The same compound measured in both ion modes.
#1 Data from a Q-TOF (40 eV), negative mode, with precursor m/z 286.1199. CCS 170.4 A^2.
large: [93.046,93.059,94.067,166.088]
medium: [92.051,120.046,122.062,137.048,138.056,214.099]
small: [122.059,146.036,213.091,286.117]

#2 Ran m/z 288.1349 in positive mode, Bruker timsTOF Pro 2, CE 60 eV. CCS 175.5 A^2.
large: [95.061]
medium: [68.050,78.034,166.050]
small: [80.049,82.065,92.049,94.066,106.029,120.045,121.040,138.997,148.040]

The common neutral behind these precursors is 287.1272 from 286.1199 as [M-H]-; 287.1276 from 288.1349 as [M+H]+.
- Which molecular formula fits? C15H17N3O3
- Which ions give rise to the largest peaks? from the [M+H]+ precursor, 166.050 C8H8NO3+; 121.040 C6H5N2O+; 120.045 C7H6NO+; 95.061 C5H7N2+; 78.034 C5H4N+
- Any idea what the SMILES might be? CCOC(=O)c1c(C)[nH]c(C(=O)Nc2cccnc2)c1C
- What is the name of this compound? ethyl 2,4-dimethyl-5-[(pyridin-3-yl)carbamoyl]-1H-pyrrole-3-carboxylate
